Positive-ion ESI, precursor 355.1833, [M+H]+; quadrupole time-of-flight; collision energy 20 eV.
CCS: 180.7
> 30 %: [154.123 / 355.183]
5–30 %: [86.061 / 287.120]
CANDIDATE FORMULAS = C19H28FO3P (0.0 ppm), C18H24F2N2O3 (+1.5 ppm), C13H27FN4O4S (+6.5 ppm); 50 CHNOPSFCl formulas within 10 ppm
FORMULA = C18H24F2N2O3
PRECURSOR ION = C18H25F2N2O3+
SMILES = O=C(NCc1cccc(OC(F)F)c1)C1COCCN1C1CCCC1
NAME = 4-cyclopentyl-N-{[3-(difluoromethoxy)phenyl]methyl}morpholine-3-carboxamide
